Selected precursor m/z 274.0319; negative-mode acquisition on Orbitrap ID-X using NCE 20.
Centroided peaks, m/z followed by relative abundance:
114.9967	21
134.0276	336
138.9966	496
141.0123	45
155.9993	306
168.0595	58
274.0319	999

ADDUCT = [M-H]-
NEUTRAL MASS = 275.0398
FORMULA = C9H13N3O3S2
SMILES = CC(=O)Nc1ncc(S(=O)(=O)NCC2CC2)s1
